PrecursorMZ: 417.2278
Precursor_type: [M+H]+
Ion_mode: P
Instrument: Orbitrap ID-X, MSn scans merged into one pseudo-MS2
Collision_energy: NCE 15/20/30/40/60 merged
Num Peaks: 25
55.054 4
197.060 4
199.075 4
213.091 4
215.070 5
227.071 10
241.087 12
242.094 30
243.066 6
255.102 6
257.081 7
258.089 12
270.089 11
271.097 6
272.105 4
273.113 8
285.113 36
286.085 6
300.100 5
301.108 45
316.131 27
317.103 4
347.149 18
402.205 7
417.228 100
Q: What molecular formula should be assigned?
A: C24H32O6
Q: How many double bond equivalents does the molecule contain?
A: 9
Q: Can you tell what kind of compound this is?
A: Hydrolyzable tannins
Q: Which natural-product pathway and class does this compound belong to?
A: Shikimates and Phenylpropanoids / Lignans
Q: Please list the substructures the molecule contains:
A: methoxy; benzene ring
Q: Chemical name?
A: schisandrin A
Q: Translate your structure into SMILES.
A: COc1cc2c(c(OC)c1OC)-c1c(cc(OC)c(OC)c1OC)CC(C)C(C)C2
Q: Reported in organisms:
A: Schisandra chinensis, Schisandra rubriflora and others
